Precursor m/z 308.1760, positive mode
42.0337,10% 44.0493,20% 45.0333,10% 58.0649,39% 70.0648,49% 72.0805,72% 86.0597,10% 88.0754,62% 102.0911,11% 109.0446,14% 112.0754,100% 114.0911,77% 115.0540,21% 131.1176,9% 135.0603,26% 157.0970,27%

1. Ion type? [M+H]+
2. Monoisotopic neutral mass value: 307.1696
3. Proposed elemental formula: C16H22FN3O2
4. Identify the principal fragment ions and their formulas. 114.0911 C6H12NO+, 112.0754 C6H10NO+, 88.0754 C4H10NO+, 72.0805 C4H10N+, 70.0648 C4H8N+
5. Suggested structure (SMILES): C1(c2cccc(F)c2)CC1NC(=O)NCC1CN(C)CCO1
6. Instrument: Orbitrap ID-X
7. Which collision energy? NCE 60%
